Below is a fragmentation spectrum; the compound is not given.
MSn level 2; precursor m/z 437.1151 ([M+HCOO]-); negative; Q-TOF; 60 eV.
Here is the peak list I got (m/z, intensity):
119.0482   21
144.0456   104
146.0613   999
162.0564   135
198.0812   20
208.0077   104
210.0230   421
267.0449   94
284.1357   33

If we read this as [M+HCOO]-, the neutral should be 437.1151 - 44.9982 = 392.1169 Da.
Mass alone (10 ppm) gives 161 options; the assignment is C17H20N4O5S, error +3.7 ppm, RDBE 10.
Top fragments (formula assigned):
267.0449 C11H11N2O4S-, loss of C7H10N2O3
210.0230 C9H8NO3S-, loss of C9H13N3O4
208.0077 C9H6NO3S-, loss of C9H15N3O4
146.0613 C9H8NO-, loss of C9H13N3O6S
144.0456 C9H6NO-, loss of C9H15N3O6S
It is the C17H20N4O5S compound drawn as CCc1noc(C2CC(O)CN2S(=O)(=O)c2ccc3c(c2)C(=O)NCC3)n1.
